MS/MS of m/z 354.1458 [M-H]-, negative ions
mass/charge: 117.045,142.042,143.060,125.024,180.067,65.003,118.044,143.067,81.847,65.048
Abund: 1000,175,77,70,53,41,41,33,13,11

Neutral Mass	355.1532
Candidate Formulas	C17H23F2N3OS (+0.2 ppm), C19H21N3O4 (-0.4 ppm), C16H28ClF2NOS (-4.9 ppm), C13H26ClN3O6 (+5.8 ppm); 61 CHNOPSFCl formulas within 10 ppm
Formula	C19H21N3O4
Fragments	180.067 C9H10NO3-; 143.060 C9H7N2-; 125.024 C6H5O3-; 117.045 C7H5N2-; 65.003 C4HO-
Name	methyl 5-({1-[1-(propan-2-yl)-1H-1,3-benzodiazol-2-yl]ethyl}carbamoyl)furan-3-carboxylate
Smiles	o1cc(C(=O)OC)cc1C(=O)NC(C)c1nc2ccccc2n1C(C)C
Instrument	Bruker timsTOF Pro 2
Collision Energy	60 eV
Ccs	193.0
